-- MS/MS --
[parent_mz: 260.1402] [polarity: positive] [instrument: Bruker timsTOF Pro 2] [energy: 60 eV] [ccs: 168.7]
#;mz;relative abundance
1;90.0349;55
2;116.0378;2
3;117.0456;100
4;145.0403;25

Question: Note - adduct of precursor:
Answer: [M+H]+
Question: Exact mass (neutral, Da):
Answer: 259.1321
Question: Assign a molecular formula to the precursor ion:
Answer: C14H18N3O2+
Question: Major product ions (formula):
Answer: 145.0403 C8H5N2O+, 117.0456 C7H5N2+
Question: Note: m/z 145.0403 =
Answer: C8H5N2O+
Question: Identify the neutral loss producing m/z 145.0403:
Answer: C6H13NO
Question: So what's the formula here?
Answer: C14H17N3O2
Question: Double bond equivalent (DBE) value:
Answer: 8
Question: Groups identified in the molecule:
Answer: amide, alcohol, pyridine
Question: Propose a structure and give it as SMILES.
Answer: O=C(NCC(O)C1CCC1)c1cc2cccnc2[nH]1
